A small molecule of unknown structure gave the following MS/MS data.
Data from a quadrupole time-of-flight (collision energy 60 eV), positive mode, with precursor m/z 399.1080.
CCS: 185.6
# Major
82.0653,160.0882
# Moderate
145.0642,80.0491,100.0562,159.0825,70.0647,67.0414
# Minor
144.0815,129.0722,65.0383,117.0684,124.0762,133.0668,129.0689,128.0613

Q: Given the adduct [M+H]+, what is the neutral mass? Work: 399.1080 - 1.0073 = 398.1007 Da.
The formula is C18H24BrFN2O2 (+0.5 ppm, RDBE 7).
Peak-by-peak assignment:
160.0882 C11H12O+, loss of C7H13BrFN2O
145.0642 C10H9O+, loss of C8H16BrFN2O
100.0562 C5H7FN+, loss of C13H18BrNO2
82.0653 C5H8N+, loss of C13H17BrFNO2
80.0491 C5H6N+, loss of C13H19BrFNO2
70.0647 C4H8N+, loss of C14H17BrFNO2; pyrrolinium (proline/pyrrolidine immonium)
67.0414 C4H5N+, loss of C14H20BrFNO2
Matched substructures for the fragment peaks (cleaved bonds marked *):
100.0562 *C1CCNCC1F
82.0653 *C1CCNCC1*
80.0491 *C1CCNCC1*
70.0647 *C1CCCN1*
Compound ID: 1-[2-(5-bromo-2-methoxyphenyl)pyrrolidin-1-yl]-2-(3-fluoropiperidin-4-yl)ethan-1-one; molecular formula C18H24BrFN2O2; SMILES COc1ccc(Br)cc1C1CCCN1C(=O)CC1CCNCC1F
